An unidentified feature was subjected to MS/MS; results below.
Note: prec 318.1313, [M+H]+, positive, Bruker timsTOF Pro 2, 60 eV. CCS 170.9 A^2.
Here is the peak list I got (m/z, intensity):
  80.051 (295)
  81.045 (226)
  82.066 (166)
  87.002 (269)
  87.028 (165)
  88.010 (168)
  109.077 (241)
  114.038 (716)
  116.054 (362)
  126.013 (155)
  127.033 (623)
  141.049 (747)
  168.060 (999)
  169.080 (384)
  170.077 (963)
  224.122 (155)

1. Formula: C13H23N3O2S2
2. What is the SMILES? CC(C)(C)c1nsc(N2CCC(S(=O)(=O)CC)CC2)n1
